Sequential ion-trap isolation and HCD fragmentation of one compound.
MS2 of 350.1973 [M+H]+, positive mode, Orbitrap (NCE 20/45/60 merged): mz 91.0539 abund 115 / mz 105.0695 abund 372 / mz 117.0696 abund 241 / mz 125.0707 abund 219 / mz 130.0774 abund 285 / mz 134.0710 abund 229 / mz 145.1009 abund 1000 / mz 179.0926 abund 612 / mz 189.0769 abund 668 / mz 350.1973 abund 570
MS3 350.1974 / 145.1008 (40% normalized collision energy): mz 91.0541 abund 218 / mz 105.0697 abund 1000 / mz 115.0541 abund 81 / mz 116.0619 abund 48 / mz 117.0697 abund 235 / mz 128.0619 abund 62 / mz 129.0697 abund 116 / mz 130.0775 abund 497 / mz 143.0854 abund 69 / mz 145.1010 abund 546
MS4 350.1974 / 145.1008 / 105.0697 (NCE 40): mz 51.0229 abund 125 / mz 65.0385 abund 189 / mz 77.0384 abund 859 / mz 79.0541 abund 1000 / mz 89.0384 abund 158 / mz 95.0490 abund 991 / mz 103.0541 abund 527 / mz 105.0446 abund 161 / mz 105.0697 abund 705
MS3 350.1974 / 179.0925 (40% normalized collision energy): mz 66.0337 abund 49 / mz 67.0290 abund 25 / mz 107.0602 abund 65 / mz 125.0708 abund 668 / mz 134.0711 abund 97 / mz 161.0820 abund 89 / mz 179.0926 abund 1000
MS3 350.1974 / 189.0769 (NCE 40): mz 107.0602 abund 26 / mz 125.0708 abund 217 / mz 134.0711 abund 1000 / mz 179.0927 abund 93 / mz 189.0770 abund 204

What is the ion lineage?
C20H24N5O+, minus C9H11N5O gives C11H13+, minus C3H4 gives C8H9+
C20H24N5O+, minus C11H15N gives C9H9N4O+
1. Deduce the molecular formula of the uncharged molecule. C20H23N5O
2. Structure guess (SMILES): Cc1cc(C)n2nc(CC(=O)N3CCCC3c3ccccc3C)nc2n1
